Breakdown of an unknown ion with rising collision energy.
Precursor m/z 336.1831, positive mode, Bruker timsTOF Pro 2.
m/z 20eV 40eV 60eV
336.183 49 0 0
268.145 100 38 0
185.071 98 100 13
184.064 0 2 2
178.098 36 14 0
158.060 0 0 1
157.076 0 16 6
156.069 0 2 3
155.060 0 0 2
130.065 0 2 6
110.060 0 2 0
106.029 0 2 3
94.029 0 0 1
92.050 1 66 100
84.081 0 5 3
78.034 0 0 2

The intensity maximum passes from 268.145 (C16H18N3O+) at low energy to 92.050 (C6H6N+) at high energy.
- Which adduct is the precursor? [M+H]+
- Determine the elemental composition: C19H21N5O
- Annotation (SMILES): O=C(c1cccn1Cc1cccnc1)N1CCCC1Cn1cccn1
